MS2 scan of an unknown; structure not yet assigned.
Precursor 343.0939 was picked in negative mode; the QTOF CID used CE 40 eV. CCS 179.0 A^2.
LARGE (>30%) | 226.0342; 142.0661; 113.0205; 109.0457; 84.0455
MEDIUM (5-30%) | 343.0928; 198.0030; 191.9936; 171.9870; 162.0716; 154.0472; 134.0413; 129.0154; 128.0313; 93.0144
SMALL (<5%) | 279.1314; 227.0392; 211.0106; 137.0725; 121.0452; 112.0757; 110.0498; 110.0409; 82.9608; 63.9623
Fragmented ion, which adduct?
[M-H]-
Note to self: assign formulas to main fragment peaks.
226.0342 C10H9FNO2S-; 211.0106 C9H6FNO2S-; 198.0030 C8H5FNO2S-; 191.9936 C6H4F2NO2S-; 171.9870 C6H3FNO2S-; 113.0205 C6H3F2-; 93.0144 C6H2F-; 84.0455 C4H6NO-
m/z 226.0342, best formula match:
C10H9FNO2S-
What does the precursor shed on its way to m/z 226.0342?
C5H8FNO
State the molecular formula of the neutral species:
C15H18F2N2O3S
Notes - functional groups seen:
amide; sulfonamide; benzene ring; piperidine; aryl fluoride
Structure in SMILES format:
O=C(C1CC1)N1CCC(NS(=O)(=O)c2cccc(F)c2F)CC1
